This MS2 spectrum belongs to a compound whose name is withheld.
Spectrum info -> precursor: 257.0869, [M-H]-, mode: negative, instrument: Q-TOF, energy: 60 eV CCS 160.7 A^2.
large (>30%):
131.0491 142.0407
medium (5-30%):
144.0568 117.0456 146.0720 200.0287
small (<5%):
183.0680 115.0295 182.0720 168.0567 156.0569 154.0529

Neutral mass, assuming [M-H]-: 257.0869 + 1.0073 = 258.0942 Da.
A 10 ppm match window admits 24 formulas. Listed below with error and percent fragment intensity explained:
C13H14N4S +1.0 ppm, 98%
C5H10F4N8 -8.8 ppm, 91%
C13H11FN4O +9.6 ppm, 96%
Note: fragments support C13H14N4S best. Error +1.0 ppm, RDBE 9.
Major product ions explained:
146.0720 C8H8N3-, loss of C5H5NS
144.0568 C8H6N3-, loss of C5H7NS
142.0407 C8H4N3-, loss of C5H9NS
131.0491 C7H5N3-, loss of C6H8NS
117.0456 C7H5N2-, loss of C6H8N2S
115.0295 C7H3N2-, loss of C6H10N2S
Which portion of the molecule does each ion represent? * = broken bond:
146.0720 *N(C)c1nc2ccccc2[nH]1
144.0568 *N(C)c1nc2ccccc2[nH]1
142.0407 *CN(*)c1nc2ccccc2[nH]1
131.0491 *N(*)c1nc2ccccc2[nH]1
In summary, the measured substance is Cc1ncc(CN(C)c2nc3ccccc3[nH]2)s1, of composition C13H14N4S.
